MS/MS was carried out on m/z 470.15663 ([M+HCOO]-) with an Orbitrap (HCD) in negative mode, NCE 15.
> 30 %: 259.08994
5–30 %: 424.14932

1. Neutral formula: C23H24FN3O2S
2. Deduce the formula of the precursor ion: C24H25FN3O4S-
3. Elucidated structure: CCc1c(C#N)c(SCCC(=O)Nc2ccc(F)cc2)nc2c1C(=O)CC(C)(C)C2
